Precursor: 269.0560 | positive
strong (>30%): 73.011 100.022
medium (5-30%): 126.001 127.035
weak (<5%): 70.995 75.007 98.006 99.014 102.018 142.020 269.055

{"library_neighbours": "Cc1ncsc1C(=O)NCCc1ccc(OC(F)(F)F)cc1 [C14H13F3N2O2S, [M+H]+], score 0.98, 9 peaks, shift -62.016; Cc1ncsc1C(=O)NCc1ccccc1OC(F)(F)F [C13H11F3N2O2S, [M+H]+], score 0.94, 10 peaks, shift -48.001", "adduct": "[M+H]+", "neutral_mass": "268.0482", "candidate_formulas": "C7H13F4O4P (-0.1 ppm), C12H10F2N2OS (+2.0 ppm), C15H9FN2S (+6.3 ppm); 36 CHNOPSFCl formulas within 10 ppm", "formula": "C12H10F2N2OS", "precursor_ion": "C12H11F2N2OS+", "fragments": "127.035 C7H5F2+, 126.001 C5H4NOS+, 100.022 C4H6NS+", "rdbe": "8", "groups": "amide, benzene ring, thiazole, aryl fluoride", "smiles": "c1c(F)cc(F)cc1CNC(=O)c1scnc1C", "instrument": "Bruker timsTOF Pro 2", "collision_energy": "40 eV", "ccs": "164.7"}
